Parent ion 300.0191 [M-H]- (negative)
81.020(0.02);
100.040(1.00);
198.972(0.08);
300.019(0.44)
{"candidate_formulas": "C13H13Cl2NO3 (-2.9 ppm), C6H13Cl2N7OS (-5.2 ppm), C9H5F6N3O2 (-7.4 ppm); 60 CHNOPSFCl formulas within 10 ppm", "formula": "C13H13Cl2NO3", "smiles": "C(=O)(O)C1(NC(=O)CCc2ccc(Cl)cc2Cl)CC1", "instrument": "Bruker timsTOF Pro 2", "collision_energy": "stepped 20/40/60 eV", "ccs": "237.5"}
